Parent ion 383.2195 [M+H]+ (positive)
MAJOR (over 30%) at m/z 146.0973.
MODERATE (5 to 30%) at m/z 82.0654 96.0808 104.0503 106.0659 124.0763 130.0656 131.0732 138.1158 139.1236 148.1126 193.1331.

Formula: C20H26N6O2
Fragments: 146.0973 C10H12N+; 139.1236 C8H15N2+; 124.0763 C7H10NO+
Groups: amide; lactam; tertiary amine; benzene ring; piperazine
Smiles: O=C(CCn1cncn1)N1CCN(C2CCCN(c3ccccc3)C2=O)CC1
Name: 1-phenyl-3-{4-[3-(1H-1,2,4-triazol-1-yl)propanoyl]piperazin-1-yl}piperidin-2-one
Instrument: Bruker timsTOF Pro 2
Collision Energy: 60 eV
Ccs: 184.6
